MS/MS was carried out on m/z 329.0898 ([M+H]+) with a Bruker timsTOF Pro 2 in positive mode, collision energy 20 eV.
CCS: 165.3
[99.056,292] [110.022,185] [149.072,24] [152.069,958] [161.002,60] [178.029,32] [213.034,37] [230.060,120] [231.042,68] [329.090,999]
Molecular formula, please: C10H15F3N4O3S. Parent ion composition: C10H16F3N4O3S+. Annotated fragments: 231.042 C6H10F3N2O2S+; 230.060 C8H12N3O3S+; 213.034 C8H9N2O3S+; 161.002 C4H5N2O3S+; 152.069 C6H9F3N+; 110.022 C3H3F3N+; 99.056 C4H7N2O+. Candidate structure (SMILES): Cc1onc(N)c1S(=O)(=O)NC1CC(NCC(F)(F)F)C1.
